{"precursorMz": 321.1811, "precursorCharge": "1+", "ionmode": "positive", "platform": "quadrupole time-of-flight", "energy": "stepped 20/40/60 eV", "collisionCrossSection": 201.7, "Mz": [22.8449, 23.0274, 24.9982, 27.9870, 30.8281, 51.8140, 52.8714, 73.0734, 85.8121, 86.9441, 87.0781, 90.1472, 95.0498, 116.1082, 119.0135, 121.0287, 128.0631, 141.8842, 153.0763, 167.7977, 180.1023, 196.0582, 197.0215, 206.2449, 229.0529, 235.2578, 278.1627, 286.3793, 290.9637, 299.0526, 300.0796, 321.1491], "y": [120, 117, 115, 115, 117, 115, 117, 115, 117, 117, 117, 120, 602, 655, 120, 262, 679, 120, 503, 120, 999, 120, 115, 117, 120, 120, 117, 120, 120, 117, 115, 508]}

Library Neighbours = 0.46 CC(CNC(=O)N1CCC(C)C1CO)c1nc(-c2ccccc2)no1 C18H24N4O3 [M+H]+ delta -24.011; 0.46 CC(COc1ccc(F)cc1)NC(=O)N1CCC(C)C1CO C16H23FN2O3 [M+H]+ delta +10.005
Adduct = [M+H]+
Formula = C17H24N2O4
Precursor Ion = C17H25N2O4+
Fragments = 180.1023 C10H14NO2+, 128.0631 C10H8+, 116.1082 C6H14NO+
Smiles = C1(NC(=O)NCCC2COc3ccccc3O2)CC(OCC)C1
